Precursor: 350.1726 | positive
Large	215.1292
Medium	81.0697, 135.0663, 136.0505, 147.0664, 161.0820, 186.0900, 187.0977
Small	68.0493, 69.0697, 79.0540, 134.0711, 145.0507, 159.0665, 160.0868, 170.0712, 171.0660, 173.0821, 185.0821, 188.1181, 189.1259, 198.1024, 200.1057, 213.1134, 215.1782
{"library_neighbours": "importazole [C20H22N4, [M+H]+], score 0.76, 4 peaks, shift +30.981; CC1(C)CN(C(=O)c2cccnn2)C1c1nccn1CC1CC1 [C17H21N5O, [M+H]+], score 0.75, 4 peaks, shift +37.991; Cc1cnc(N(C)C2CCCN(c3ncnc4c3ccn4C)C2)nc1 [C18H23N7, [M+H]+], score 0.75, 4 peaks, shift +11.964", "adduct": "[M+H]+", "formula": "C18H19N7O", "fragments": "215.1292 C12H15N4+; 161.0820 C8H9N4+; 147.0664 C7H7N4+; 136.0505 C6H6N3O+; 135.0663 C6H7N4+", "groups": "piperidine, imidazole, pyrazole, pyrimidine", "smiles": "c1cn2nc(OCC3CCN(c4ccn5nccc5n4)CC3)ccc2n1", "instrument": "Orbitrap ID-X", "collision_energy": "NCE 60%"}
